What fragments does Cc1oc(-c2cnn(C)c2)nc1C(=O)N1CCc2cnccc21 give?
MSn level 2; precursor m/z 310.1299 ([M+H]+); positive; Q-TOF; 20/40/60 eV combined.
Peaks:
Intense, above 30% of base peak: m/z 120.0561	310.1308
Moderate, 5-30%: m/z 93.0452	121.0765	148.0511	162.0668	190.0617
CCS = 177.9
